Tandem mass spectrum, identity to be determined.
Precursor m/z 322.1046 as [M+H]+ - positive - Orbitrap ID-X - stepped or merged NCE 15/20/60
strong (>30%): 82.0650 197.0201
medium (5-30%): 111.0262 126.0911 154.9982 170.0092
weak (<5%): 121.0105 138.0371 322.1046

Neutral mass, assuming [M+H]+: 322.1046 - 1.0073 = 321.0973 Da.
Even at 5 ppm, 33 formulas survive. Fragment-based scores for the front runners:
C11H16FN3O7 +0.3 ppm, 94%
C15H19N3OS2 +1.2 ppm, 100%
C8H16F4N5O2P -1.4 ppm, 94%
C12H20FN3O2S2 -2.4 ppm, 100%
Parsimony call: C15H19N3OS2 (+1.2 ppm, RDBE 8) beats C12H20FN3O2S2, which covers the fragments equally but needs more heteroatom kinds.
With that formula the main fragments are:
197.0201 C8H9N2S2+, loss of C7H11NO
126.0911 C7H12NO+, loss of C8H8N2S2
82.0650 C5H8N+, loss of C10H12N2OS2
Annotated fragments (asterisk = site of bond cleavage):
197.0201 *Nc1nc(-c2ccc(C)s2)cs1
126.0911 *C(=O)CCC1CCNC1
82.0650 *CC1CCNC1
Solution: N-[4-(5-methylthiophen-2-yl)-1,3-thiazol-2-yl]-3-(pyrrolidin-3-yl)propanamide (C15H19N3OS2), SMILES Cc1ccc(-c2csc(NC(=O)CCC3CCNC3)n2)s1.
